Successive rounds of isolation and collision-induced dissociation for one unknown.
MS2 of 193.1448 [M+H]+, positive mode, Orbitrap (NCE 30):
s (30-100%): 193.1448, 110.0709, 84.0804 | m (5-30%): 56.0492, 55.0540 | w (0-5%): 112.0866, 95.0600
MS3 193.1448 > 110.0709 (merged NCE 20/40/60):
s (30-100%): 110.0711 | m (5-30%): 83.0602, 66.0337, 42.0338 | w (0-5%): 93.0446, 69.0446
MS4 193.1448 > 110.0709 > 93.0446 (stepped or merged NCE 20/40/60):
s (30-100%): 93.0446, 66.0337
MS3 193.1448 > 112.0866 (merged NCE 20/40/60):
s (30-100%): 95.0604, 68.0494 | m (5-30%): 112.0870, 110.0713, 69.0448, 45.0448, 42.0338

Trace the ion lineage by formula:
C10H17N4+ -(C5H9N)-> C5H8N3+ -(H3N)-> C5H5N2+
formula: C10H16N4
smiles: Cc1cc(NC2CCNCC2)ncn1
